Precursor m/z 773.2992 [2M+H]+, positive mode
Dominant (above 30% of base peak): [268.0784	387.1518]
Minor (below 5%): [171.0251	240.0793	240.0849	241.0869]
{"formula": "C21H20F2N2O3", "smiles": "O=C(C1CCCN1C(=O)c1ccccc1OC(F)F)N1CCc2ccccc21", "name": "1-{1-[2-(difluoromethoxy)benzoyl]pyrrolidine-2-carbonyl}-2,3-dihydro-1H-indole", "instrument": "Bruker timsTOF Pro 2", "collision_energy": "20 eV", "ccs": "263.7"}
